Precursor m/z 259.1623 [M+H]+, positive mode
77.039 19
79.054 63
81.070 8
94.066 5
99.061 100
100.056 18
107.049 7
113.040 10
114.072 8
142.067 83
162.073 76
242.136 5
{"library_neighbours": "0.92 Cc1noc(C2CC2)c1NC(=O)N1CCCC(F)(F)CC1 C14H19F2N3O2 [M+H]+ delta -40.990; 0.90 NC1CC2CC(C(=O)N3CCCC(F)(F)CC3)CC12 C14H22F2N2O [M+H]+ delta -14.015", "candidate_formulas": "C15H24ClF (-0.1 ppm), C10H21F3N2O2 (-1.9 ppm), C13H20F2N2O (+2.5 ppm), C16H19FN2 (+7.0 ppm); 7 CHNOPSFCl formulas within 10 ppm", "formula": "C13H20F2N2O", "fragments": "162.073 C7H10F2NO+; 142.067 C7H9FNO+; 99.061 C6H8F+; 79.054 C6H7+; 77.039 C6H5+", "name": "rac-(1R,2R,4S,5S)-4-(4,4-difluoroazepane-1-carbonyl)bicyclo[3.1.0]hexan-2-amine", "smiles": "NC1CC(C(=O)N2CCCC(F)(F)CC2)C2CC12", "instrument": "Bruker timsTOF Pro 2", "collision_energy": "40 eV", "ccs": "157.4"}
